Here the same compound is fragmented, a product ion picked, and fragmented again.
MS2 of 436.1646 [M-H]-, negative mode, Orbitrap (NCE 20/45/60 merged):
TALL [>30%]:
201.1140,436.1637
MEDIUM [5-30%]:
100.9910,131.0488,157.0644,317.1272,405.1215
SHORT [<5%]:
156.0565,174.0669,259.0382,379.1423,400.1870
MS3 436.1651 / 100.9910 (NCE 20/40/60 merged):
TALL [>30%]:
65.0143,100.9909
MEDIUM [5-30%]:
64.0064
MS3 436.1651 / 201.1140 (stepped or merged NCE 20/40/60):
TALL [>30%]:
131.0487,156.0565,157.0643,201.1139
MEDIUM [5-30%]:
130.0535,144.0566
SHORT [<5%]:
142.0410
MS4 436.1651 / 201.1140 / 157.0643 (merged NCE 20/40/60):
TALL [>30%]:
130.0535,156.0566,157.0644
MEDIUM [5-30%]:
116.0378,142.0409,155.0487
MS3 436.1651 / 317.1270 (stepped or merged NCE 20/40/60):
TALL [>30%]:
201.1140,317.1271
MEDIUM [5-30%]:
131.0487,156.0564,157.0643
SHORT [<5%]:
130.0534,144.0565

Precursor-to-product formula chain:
C22H23ClN7O-, minus C11H10ClN3O gives C11H13N4-, minus C2H6N gives C9H7N3-
FORMULA	C22H24ClN7O
SMILES	CNC(=O)c1ccccc1Nc1nc(Nc2ccc(N3CCNCC3)cc2)ncc1Cl
